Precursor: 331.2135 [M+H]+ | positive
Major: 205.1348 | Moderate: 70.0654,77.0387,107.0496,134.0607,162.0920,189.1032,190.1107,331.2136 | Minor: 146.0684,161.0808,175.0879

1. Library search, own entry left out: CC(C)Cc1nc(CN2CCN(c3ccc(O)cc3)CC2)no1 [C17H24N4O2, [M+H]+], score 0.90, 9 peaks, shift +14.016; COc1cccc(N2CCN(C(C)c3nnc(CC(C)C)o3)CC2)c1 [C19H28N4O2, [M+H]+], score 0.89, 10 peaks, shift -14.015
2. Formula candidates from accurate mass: C11H26N10S (-0.1 ppm), C10H28ClFN8O (+1.1 ppm), C15H27FN4O3 (-1.5 ppm), C18H26N4O2 (+2.0 ppm); 19 CHNOPSFCl formulas within 10 ppm
3. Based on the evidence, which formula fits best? C18H26N4O2
4. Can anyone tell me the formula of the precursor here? C18H27N4O2+
5. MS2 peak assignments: 205.1348 C12H17N2O+; 190.1107 C11H14N2O+; 162.0920 C10H12NO+
6. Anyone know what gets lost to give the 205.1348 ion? C6H10N2O
7. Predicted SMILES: COc1cccc(N2CCN(Cc3noc(CC(C)C)n3)CC2)c1
8. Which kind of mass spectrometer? Bruker timsTOF Pro 2
9. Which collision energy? 20/40/60 eV combined
10. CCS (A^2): 187.7
